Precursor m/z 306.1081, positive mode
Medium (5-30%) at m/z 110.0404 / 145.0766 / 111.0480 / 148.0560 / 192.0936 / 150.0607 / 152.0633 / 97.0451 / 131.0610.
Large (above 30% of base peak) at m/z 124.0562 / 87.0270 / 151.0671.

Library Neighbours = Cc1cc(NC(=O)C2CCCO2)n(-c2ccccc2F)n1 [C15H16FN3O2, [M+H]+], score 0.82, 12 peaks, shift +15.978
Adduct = [M+H]+
Formula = C15H16FN3OS
Fragments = 192.0936 C10H11FN3+; 97.0451 C6H6F+; 87.0270 C4H7S+
Rdbe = 9
Smiles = Cc1cc(NC(=O)C2CCCS2)n(-c2ccccc2F)n1
Instrument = Bruker timsTOF Pro 2
Collision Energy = 60 eV
Ccs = 167.1
